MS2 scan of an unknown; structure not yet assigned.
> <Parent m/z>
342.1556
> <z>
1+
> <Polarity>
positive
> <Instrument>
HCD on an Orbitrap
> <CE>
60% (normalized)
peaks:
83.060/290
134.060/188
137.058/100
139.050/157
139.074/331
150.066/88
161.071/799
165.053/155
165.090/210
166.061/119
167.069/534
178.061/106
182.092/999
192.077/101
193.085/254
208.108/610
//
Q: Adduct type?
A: [M+H]+
Q: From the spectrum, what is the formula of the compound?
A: C17H19N5O3
Q: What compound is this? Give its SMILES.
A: COc1cc(OC)nc(N2CCN(c3nc4ccccc4o3)CC2)n1
